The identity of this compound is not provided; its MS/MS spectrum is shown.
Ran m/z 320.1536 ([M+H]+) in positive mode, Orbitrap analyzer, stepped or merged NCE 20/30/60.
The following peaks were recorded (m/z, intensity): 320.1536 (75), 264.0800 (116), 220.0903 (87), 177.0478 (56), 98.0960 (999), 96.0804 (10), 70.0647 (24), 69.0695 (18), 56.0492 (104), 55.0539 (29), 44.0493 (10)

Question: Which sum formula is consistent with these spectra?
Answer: C15H21N5OS
Question: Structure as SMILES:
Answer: COc1ccc(-c2nnc(SCCN3CCCC3)n2N)cc1
